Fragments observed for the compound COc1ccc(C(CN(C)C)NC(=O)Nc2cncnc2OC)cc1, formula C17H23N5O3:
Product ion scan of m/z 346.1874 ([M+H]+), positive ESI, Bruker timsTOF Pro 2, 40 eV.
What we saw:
(178.1232,999) = C11H16NO+
(163.0999,418)
(135.0811,115) = C9H11O+
(147.1050,109) = C10H13N+
(148.0765,102) = C9H10NO+
(150.0921,83) = C9H12NO+
(121.0657,52) = C8H9O+
(146.0971,44) = C10H12N+
(152.0459,43) = C6H6N3O2+
(118.0658,36) = C8H8N+
(105.0706,30) = C8H9+
CCS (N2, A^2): 186.8
